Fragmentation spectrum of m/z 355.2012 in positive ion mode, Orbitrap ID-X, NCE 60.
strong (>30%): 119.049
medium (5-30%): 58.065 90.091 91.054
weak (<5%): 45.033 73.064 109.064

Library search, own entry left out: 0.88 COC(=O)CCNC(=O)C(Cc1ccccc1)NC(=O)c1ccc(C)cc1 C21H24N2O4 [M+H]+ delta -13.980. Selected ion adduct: [M+H]+. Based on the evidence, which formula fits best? C21H26N2O3. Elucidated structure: COCCCNC(=O)C(Cc1ccccc1)NC(=O)c1ccc(C)cc1.
